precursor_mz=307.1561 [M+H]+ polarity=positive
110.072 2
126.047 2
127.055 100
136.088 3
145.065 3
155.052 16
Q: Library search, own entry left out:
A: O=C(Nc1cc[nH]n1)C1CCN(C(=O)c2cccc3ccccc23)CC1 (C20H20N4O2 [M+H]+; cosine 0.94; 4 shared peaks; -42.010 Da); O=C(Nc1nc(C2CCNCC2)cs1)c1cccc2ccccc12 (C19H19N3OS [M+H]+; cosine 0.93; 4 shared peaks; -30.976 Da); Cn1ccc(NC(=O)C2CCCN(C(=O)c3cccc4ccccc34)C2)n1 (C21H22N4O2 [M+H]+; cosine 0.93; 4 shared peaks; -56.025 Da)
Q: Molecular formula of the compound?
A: C18H18N4O
Q: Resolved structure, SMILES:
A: Cc1ccc(NCCNC(=O)c2ccc3ccccc3c2)nn1
Q: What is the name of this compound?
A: N-{2-[(6-methylpyridazin-3-yl)amino]ethyl}naphthalene-2-carboxamide
Q: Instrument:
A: Bruker timsTOF Pro 2
Q: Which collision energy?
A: 60 eV
Q: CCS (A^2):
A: 178.8
